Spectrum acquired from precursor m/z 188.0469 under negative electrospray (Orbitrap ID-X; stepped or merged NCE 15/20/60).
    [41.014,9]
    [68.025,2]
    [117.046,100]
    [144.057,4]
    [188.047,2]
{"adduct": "[M-H]-", "candidate_formulas": "C9H7N3O2 (+1.9 ppm), C4H10F3N3S (-3.0 ppm), C6H8FN3O3 (-4.2 ppm)", "formula": "C9H7N3O2", "precursor_ion": "C9H6N3O2-", "fragments": "144.057 C8H6N3-", "smiles": "c1ncnn1-c1ccccc1C(=O)O", "name": "2-(1H-1,2,4-triazol-1-yl)benzoic acid"}
